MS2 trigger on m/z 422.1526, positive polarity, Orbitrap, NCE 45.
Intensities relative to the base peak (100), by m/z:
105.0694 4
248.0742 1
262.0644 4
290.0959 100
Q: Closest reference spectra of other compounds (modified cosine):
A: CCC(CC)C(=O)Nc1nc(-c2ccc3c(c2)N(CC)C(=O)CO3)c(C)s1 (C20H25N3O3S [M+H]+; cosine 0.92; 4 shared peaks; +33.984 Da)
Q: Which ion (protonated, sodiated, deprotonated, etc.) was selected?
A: [M+H]+
Q: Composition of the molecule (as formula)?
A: C23H23N3O3S
Q: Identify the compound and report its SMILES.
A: CCN1C(=O)COc2ccc(-c3nc(NC(=O)CCc4ccccc4)sc3C)cc21
